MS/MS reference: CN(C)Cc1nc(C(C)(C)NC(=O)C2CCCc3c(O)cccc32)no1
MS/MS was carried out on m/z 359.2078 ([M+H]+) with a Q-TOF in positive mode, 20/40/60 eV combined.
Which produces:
**+++ (>30%)** 359.208 [C19H27N4O3+]; 147.081 [C10H11O+]
**++ (5-30%)** 107.050 [C7H7O+]; 185.140 [C8H17N4O+]; 119.086 [C9H11+]; 132.057 [C7H6N3+]; 91.055 [C7H7+]
**+ (<5%)** 128.082 [C5H10N3O+]; 232.135 [C14H18NO2+]; 131.048 [C9H7O+]
